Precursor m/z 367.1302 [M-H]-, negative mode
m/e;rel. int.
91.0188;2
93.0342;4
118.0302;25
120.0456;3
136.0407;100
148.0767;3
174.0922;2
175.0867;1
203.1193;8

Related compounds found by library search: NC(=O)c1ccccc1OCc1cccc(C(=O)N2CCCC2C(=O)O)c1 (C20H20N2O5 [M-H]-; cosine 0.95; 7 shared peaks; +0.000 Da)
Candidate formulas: C20H20N2O5 (+0.7 ppm), C16H16N8O3 (+8.0 ppm), C12H21FN4O8 (+8.5 ppm), C17H21F5O3 (-9.8 ppm); 104 CHNOPSFCl formulas within 10 ppm
Which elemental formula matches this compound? C20H20N2O5
Enter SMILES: NC(=O)c1ccccc1OCc1cccc(C(=O)N(CC(=O)O)C2CC2)c1
Compound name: 2-(1-{3-[(2-carbamoylphenoxy)methyl]phenyl}-N-cyclopropylformamido)acetic acid
Instrument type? Bruker timsTOF Pro 2
Energy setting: 40 eV
Collision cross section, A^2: 183.5
